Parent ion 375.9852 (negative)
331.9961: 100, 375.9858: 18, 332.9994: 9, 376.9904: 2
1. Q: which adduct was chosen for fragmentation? [M-H]-
2. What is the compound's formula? C13H16BrNO5S
3. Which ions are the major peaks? 331.9961 C12H15BrNO3S-
4. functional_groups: carboxylic acid, sulfonamide, benzene ring, aryl bromide
5. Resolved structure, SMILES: O=C(O)c1ccc(S(=O)(=O)NCC2CCCOC2)c(Br)c1
6. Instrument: Bruker timsTOF Pro 2
7. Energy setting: 20 eV
8. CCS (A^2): 179.6
